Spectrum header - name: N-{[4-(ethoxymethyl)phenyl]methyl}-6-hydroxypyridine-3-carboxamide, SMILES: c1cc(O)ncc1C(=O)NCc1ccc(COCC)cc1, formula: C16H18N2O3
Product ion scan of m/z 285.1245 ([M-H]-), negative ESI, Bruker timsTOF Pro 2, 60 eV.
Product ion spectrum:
tall, > 30 %: [94.031 [C5H4NO-]]
medium, 5–30 %: [91.031 [C5H3N2-], 93.022 [C5H3NO-], 119.025 [C6H3N2O-], 135.019 [C6H3N2O2-]]
short, ≤ 5 %: [135.024]
